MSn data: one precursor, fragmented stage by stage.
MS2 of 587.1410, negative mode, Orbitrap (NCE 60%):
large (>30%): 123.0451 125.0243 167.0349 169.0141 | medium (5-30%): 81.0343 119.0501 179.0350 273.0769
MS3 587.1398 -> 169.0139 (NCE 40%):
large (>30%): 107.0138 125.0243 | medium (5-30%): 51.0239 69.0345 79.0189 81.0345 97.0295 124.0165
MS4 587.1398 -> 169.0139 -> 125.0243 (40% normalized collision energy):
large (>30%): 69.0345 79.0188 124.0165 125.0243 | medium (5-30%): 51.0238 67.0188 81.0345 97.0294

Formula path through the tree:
C28H27O14- -(C21H22O9)-> C7H5O5- -(CO2)-> C6H5O3-
1. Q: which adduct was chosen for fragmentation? [M-H]-
2. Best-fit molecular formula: C28H28O14
3. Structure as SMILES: O=C(OCC1OC(Oc2cc(O)c(C(=O)CCc3ccc(O)cc3)c(O)c2)C(O)C(O)C1O)c1cc(O)c(O)c(O)c1
